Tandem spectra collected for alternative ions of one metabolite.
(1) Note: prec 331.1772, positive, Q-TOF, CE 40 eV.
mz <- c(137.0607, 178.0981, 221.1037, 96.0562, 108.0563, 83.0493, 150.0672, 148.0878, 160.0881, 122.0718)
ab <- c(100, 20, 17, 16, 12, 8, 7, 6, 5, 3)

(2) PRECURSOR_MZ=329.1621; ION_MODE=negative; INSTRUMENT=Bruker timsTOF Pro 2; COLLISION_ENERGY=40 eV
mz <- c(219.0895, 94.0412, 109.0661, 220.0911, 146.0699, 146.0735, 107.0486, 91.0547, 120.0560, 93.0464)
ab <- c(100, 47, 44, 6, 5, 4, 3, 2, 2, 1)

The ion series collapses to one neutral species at 330.1699 from 331.1772 as [M+H]+, 330.1694 from 329.1621 as [M-H]-.
Q: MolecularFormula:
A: C17H22N4O3
Q: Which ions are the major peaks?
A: from the [M-H]- precursor, 219.0895 C10H11N4O2-, 146.0735 C8H8N3-, 109.0661 C7H9O-, 107.0486 C7H7O-, 94.0412 C4H4N3-
Q: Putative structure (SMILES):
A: CCc1cc(C)c(C(=O)NC2CCOCC2Nc2ccncn2)o1
Q: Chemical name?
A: 5-ethyl-3-methyl-N-[(3S,4S)-3-[(pyrimidin-4-yl)amino]oxan-4-yl]furan-2-carboxamide
